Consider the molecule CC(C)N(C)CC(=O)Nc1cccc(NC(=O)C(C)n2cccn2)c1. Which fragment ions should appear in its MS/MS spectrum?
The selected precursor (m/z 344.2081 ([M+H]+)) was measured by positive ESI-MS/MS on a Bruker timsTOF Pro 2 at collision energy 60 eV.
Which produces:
163.0878 / 2 (C9H11N2O+)
135.0922 / 43 (C8H11N2+)
118.0653 / 10 (C8H8N+)
109.0764 / 3 (C6H9N2+)
95.0610 / 100 (C5H7N2+)
93.0578 / 5 (C6H7N+)
91.0546 / 4
86.0969 / 47 (C5H12N+)
69.0454 / 4 (C3H5N2+)
68.0501 / 4 (C4H6N+)
